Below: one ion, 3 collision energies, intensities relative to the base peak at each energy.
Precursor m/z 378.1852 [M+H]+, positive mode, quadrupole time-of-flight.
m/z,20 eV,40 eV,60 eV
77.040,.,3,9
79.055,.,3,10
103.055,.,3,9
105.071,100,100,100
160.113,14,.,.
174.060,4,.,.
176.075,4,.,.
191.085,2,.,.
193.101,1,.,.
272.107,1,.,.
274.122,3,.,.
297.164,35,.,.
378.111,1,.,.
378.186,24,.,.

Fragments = 160.113 C11H14N+; 105.071 C8H9+
Formula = C19H27N3O3S
Smiles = C#CCN(Cc1ccc(C)cc1)C(=O)NC1CCN(S(=O)(=O)CC)CC1
